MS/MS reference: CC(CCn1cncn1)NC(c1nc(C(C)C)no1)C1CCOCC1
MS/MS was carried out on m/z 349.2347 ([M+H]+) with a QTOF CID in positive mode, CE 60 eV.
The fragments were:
67.0544	225
69.0693	51
70.0404	644
77.0382	62
79.0545	58
81.0725	65
82.0399	83
82.0666	156
91.0562	58
96.0806	43
97.0655	356
98.0978	87
108.0799	64
124.0872	999
126.0923	89
168.1393	147
CCS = 185.6
